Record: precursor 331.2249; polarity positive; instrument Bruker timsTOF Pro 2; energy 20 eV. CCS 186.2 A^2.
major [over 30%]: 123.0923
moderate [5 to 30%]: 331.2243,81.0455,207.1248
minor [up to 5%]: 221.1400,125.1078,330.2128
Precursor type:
[M+H]+
Monoisotopic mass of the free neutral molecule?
330.2168
Possible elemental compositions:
C17H26N6O (+2.5 ppm), C21H30O3 (-5.7 ppm), C16H30N2O5 (+6.5 ppm), C14H30N6OS (-7.7 ppm); 17 CHNOPSFCl formulas within 10 ppm
What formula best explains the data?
C17H26N6O
Annotate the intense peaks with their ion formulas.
221.1400 C11H17N4O+, 207.1248 C10H15N4O+, 123.0923 C7H11N2+, 81.0455 C4H5N2+
Index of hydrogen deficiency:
8
Which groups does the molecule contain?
amide, tertiary amine, pyrrolidine, pyrazole
Enter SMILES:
CNC(=O)C1CN(Cc2cnn(C(C)C)c2)CC1c1cnn(C)c1
